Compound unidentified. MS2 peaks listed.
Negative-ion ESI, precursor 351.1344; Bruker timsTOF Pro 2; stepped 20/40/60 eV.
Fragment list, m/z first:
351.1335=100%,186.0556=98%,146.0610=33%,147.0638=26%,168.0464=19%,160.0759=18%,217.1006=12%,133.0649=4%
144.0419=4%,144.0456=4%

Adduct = [M-H]-
Neutral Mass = 352.1423
Precursor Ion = C20H19N2O4-
Fragments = 186.0556 C11H8NO2-, 168.0464 C11H6NO-, 160.0759 C10H10NO-, 146.0610 C9H8NO-, 144.0456 C9H6NO-, 133.0649 C9H9O-
Formula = C20H20N2O4
Rdbe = 12
Groups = carboxylic acid, amide, lactam, benzene ring
Smiles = CN(Cc1ccc(C(=O)O)cc1)C(=O)CN1C(=O)CCc2ccccc21
Name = 4-{[N-methyl-2-(2-oxo-1,2,3,4-tetrahydroquinolin-1-yl)acetamido]methyl}benzoic acid
